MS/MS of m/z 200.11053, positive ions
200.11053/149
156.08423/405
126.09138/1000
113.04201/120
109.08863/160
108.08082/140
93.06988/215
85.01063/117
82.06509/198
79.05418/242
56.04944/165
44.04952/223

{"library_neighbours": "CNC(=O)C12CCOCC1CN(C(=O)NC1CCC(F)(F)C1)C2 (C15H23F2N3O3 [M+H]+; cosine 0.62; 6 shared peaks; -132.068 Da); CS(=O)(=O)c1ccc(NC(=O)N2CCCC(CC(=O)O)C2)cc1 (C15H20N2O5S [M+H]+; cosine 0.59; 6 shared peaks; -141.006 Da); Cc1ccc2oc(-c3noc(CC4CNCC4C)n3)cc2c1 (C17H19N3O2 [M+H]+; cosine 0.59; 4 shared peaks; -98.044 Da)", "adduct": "[M+H]+", "candidate_formulas": "C10H17NOS (+0.8 ppm)", "formula": "C10H17NOS", "groups": "tertiary amine, thioether, piperidine", "smiles": "CC1OC2(CS1)CN1CCC2CC1", "name": "Cevimeline", "instrument": "Orbitrap ID-X", "collision_energy": "60% (normalized)"}
